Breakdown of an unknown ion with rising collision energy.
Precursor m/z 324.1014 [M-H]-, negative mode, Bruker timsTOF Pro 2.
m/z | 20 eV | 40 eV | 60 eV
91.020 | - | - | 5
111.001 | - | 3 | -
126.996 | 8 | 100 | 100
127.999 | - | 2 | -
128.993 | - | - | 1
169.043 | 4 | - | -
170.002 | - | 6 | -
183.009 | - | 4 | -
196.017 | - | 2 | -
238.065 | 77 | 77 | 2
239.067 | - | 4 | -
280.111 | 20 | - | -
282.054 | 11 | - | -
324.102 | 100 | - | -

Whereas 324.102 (C16H19ClNO4-) is the most intense fragment under gentle conditions, 126.996 (C6H4ClO-) prevails under harsh ones.
Q: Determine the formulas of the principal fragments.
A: 282.054 C13H13ClNO4-, 280.111 C15H19ClNO2-, 238.065 C12H13ClNO2-, 126.996 C6H4ClO-
Q: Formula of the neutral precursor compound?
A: C16H20ClNO4
Q: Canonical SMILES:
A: C(=O)(O)C1CCCN(C(=O)c2cc(Cl)ccc2OC(C)C)C1
